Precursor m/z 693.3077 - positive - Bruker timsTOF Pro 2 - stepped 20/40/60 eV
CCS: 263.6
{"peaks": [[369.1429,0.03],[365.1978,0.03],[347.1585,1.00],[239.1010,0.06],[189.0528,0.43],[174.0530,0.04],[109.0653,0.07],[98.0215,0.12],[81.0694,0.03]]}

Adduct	[2M+H]+
Neutral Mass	346.1504
Formula	C16H21F3N2O3
Precursor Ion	C32H43F6N4O6+
Fragments	239.1010 C9H14F3N2O2+, 109.0653 C7H9O+, 98.0215 C2H3F3N+
Smiles	O(C)c1ccc(C(NC(=O)NC2CCC(O)CC2)C(F)(F)F)cc1
